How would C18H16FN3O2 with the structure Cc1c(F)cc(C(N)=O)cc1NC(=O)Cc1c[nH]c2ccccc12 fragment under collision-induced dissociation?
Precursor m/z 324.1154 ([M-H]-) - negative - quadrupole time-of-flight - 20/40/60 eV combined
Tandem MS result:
156.0454:100.0 (C10H6NO-)
149.0523:97.5 (C8H6FN2-)
167.0623:86.0 (C8H8FN2O-)
128.0506:56.5 (C9H6N-)
324.1160:56.1 (C18H15FN3O2-)
306.1060:31.4 (C18H13FN3O-)
129.0456:19.6 (C8H5N2-)
124.0570:10.5 (C7H7FN-)
281.1108:3.4 (C17H14FN2O-)
193.0433:2.3 (C9H6FN2O2-)
Collision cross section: 180.5
